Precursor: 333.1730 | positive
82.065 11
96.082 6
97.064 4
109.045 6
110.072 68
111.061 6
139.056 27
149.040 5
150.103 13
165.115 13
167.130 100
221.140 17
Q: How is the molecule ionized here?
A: [M+H]+
Q: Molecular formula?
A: C17H21FN4O2
Q: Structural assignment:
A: c1(F)cccc(OC(C)C(=O)N2CCC(c3nncn3C)CC2)c1
Q: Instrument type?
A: Bruker timsTOF Pro 2
Q: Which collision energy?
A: 40 eV
Q: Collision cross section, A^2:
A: 172.4
